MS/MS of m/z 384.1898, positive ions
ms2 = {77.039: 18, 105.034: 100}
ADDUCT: [M+H]+
CANDIDATE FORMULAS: C19H24F3N3O2 (+1.2 ppm), C17H21N9O2 (+1.8 ppm), C22H23F2N3O (+4.2 ppm), C13H27ClFN7O3 (-5.9 ppm), C25H22FN3 (+7.2 ppm); 69 CHNOPSFCl formulas within 10 ppm
FORMULA: C19H24F3N3O2
FRAGMENTS: 105.034 C7H5O+, 77.039 C6H5+
DIAGNOSTIC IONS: 105.034 = benzoyl; 77.039 = phenyl
GROUPS: amide; tertiary amine; benzene ring; pyrrolidine; trifluoromethyl
NAME: 1-(1-benzoylpyrrolidine-2-carbonyl)-4-(2,2,2-trifluoroethyl)-1,4-diazepane
SMILES: c1ccc(C(=O)N2CCCC2C(=O)N2CCCN(CC(F)(F)F)CC2)cc1
INSTRUMENT: Bruker timsTOF Pro 2
COLLISION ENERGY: 60 eV
CCS: 181.4
